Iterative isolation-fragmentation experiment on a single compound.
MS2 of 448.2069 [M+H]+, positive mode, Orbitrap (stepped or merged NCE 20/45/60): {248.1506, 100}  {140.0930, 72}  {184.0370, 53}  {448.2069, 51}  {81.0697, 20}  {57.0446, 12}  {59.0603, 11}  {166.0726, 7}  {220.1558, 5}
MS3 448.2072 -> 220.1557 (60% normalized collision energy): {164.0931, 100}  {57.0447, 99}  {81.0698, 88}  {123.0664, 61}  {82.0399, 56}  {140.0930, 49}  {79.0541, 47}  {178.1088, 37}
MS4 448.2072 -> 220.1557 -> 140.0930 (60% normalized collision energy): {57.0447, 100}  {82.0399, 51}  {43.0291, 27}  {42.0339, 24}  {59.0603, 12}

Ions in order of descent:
C21H25F3N7O+ -(C10H7F3N2O)-> C11H18N5+ -(C6H8)-> C5H10N5+
Question: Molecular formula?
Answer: C21H24F3N7O
Question: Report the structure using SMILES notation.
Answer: CNc1nc(C)nc(NC2CCCC(C(=O)NCc3ccc(C#N)cc3C(F)(F)F)C2)n1
